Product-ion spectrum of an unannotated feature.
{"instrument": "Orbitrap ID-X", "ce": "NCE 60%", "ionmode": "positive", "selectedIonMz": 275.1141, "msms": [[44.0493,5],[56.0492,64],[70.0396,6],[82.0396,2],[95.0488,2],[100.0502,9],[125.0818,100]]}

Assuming [M+H]+, what neutral mass results? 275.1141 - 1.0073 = 274.1068 Da.
Only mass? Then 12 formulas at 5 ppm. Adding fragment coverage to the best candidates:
C13H14N4O3 +0.9 ppm, 100%
C10H15FN4O4 -3.3 ppm, 100%
C8H15ClN8O +4.0 ppm, 100%
Tie-break: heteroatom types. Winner C13H14N4O3 (+0.9 ppm, RDBE 9); runner-up C10H15FN4O4 needs more element kinds.
Fragment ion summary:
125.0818 C5H9N4+, loss of C8H6O3
70.0396 C2H4N3+, loss of C11H11NO3
56.0492 C3H6N+, loss of C10H9N3O3
44.0493 C2H6N+, loss of C11H9N3O3
The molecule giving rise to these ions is COc1ccc(O)c(C(=O)N2CCn3cnnc3C2)c1 (C13H14N4O3).
